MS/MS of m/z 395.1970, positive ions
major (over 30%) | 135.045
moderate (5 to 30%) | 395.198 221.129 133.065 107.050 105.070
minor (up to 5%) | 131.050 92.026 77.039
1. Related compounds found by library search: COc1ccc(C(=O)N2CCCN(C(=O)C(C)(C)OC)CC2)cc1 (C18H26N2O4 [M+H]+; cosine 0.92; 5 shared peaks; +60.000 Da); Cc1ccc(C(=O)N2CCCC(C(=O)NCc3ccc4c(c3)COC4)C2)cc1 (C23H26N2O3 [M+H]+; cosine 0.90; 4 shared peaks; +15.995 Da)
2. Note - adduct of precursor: [M+H]+
3. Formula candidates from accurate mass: C16H31F4O4P (+0.3 ppm), C23H26N2O4 (+1.2 ppm), C24H22N6 (-2.2 ppm), C13H27FN8O3S (-3.5 ppm), C21H25F3N2O2 (+7.4 ppm); 89 CHNOPSFCl formulas within 10 ppm
4. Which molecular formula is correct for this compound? C23H26N2O4
5. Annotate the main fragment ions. 221.129 C12H17N2O2+; 135.045 C8H7O2+; 133.065 C9H9O+
6. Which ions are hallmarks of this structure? 135.045 = methylenedioxybenzyl or methoxybenzoyl, 77.039 = phenyl
7. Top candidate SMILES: COc1ccc(C(=O)N2CCN(C(=O)CC3CCOc4ccccc43)CC2)cc1
8. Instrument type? Bruker timsTOF Pro 2
9. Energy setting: 20/40/60 eV combined
10. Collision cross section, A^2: 194.1
